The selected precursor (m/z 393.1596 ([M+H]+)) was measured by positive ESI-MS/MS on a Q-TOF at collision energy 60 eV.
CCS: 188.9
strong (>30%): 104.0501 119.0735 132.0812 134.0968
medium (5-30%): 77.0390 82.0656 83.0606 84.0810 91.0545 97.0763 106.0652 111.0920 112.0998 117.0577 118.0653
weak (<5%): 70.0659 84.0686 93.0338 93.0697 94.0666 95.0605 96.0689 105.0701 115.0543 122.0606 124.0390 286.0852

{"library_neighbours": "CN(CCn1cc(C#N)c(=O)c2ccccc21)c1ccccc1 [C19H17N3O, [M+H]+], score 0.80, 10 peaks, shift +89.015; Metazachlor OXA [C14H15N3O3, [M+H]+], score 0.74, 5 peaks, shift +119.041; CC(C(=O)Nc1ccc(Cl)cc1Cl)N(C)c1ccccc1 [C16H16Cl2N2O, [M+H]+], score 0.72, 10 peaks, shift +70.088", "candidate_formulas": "C18H24N4O4S (+1.3 ppm), C11H27ClFN6O4P (+4.9 ppm), C20H28ClF3S (-7.4 ppm), C11H24ClF3N8S (+9.7 ppm); 129 CHNOPSFCl formulas within 10 ppm", "formula": "C18H24N4O4S", "fragments": "134.0968 C9H12N+; 132.0812 C9H10N+; 119.0735 C8H9N+; 104.0501 C7H6N+; 97.0763 C5H9N2+", "smiles": "c1(C(N)=O)ccc(S(=O)(=O)N2CCN(CCN(C)c3ccccc3)CC2)o1"}
